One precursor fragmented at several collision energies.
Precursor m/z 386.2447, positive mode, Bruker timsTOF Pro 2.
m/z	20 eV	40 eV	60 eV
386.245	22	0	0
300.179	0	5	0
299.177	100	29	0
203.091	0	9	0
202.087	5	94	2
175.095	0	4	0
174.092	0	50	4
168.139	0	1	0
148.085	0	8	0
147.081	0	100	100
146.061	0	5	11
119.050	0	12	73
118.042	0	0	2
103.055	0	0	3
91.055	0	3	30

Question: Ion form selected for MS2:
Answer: [M+H]+
Question: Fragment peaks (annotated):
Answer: 299.177 C18H23N2O2+, 202.087 C12H12NO2+, 174.092 C11H12NO+, 146.061 C9H8NO+, 119.050 C8H7O+, 91.055 C7H7+
Question: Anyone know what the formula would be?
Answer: C22H31N3O3
Question: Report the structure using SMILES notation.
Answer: CCOc1ccc(-c2nc(CN3CCC(CN4CCOCC4)CC3)co2)cc1
